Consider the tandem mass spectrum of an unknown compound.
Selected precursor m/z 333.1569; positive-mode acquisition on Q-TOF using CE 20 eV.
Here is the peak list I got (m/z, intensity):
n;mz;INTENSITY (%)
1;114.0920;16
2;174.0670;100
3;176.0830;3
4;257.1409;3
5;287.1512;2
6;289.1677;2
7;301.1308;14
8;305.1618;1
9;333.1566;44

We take [M+H]+, so the intact neutral weighs 333.1569 - 1.0073 = 332.1496 Da.
Of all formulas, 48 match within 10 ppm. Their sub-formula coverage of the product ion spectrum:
C14H25N2O5P -1.5 ppm, 100%
C15H25ClN2O4 -2.0 ppm, 100%
C16H20N4O4 +3.5 ppm, 100%
Tied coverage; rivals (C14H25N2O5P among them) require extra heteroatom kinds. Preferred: C16H20N4O4, +3.5 ppm, RDBE 9.
Main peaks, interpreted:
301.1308 C15H17N4O3+, loss of methanol (CH4O)
174.0670 C9H8N3O+, loss of C7H13NO3
114.0920 C6H12NO+, loss of C10H9N3O3
Conclusion: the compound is COCC1(C(=O)O)CCCN1C(=O)c1cnc2c(c1)c(C)nn2C, formula C16H20N4O4.
